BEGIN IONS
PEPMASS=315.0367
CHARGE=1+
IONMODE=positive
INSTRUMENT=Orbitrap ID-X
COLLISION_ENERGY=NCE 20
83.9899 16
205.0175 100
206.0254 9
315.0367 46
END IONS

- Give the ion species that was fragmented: [M+H]+
- Formula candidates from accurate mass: C14H10N4OS2 (-0.6 ppm), C11H8F2N4O3S (+2.9 ppm), C7H13F3O8S (+3.5 ppm), C9H10F4N4S2 (+3.6 ppm), C11H11FN4O2S2 (-4.2 ppm); 46 CHNOPSFCl formulas within 5 ppm
- What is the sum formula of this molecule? C14H10N4OS2
- Which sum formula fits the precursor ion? C14H11N4OS2+
- Functional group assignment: thioether; benzene ring; furan
- Canonical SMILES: c1ccc(SCc2nnc3sc(-c4ccco4)nn23)cc1
